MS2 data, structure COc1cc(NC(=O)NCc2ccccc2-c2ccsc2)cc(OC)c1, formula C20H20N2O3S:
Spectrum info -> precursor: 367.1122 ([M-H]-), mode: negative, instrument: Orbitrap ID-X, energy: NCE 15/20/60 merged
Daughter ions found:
{152.0714, 100}
{137.0474, 75}
{214.0330, 25}
{122.0241, 5}
{186.0388, 2}
{94.0293, 2}
